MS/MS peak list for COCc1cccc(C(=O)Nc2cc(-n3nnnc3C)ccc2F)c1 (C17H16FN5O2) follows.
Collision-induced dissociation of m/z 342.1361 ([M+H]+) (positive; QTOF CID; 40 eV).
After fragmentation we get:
267.093 = 6
164.062 = 6
149.060 = 92 C9H9O2+
121.065 = 51 C8H9O+
119.049 = 30 C8H7O+
91.054 = 27 C7H7+
89.039 = 100 C7H5+
77.039 = 13 C6H5+
